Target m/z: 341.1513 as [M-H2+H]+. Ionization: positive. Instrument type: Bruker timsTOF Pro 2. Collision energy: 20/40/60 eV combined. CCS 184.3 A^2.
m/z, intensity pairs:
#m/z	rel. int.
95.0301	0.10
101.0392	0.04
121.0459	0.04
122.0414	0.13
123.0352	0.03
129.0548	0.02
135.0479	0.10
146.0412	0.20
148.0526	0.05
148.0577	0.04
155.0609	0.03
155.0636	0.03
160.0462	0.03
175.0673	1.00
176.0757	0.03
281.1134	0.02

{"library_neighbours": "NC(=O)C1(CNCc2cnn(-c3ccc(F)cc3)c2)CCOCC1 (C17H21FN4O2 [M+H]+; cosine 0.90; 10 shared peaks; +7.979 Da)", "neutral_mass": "342.1604", "formula": "C17H19FN6O", "fragments": "175.0673 C10H8FN2+, 160.0462 C9H5FN2+, 148.0526 C7H6N3O+, 146.0412 C9H5FN+, 95.0301 C6H4F+", "groups": "methoxy; tertiary amine; benzene ring; pyrrolidine; pyrazole; aryl fluoride", "smiles": "COC1CN(Cc2cnn(-c3ccc(F)cc3)c2)CC1c1c[nH]nn1"}
